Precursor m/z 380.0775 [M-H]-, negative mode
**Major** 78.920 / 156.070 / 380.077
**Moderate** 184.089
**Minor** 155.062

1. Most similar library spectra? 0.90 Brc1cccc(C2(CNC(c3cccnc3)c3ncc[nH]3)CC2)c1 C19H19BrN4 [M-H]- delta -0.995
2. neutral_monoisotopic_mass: 381.0841
3. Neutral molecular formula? C20H20BrN3
4. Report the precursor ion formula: C20H19BrN3-
5. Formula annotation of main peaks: 184.089 C11H10N3-, 156.070 C10H8N2-, 155.062 C10H7N2-, 78.920 Br-
6. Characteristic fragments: 78.920 = bromide
7. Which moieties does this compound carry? secondary amine; benzene ring; imidazole; aryl bromide
8. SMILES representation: Brc1cccc(C2(CNC(c3ccccc3)c3ncc[nH]3)CC2)c1
9. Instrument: Bruker timsTOF Pro 2
10. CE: 20/40/60 eV combined
11. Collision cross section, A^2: 188.9
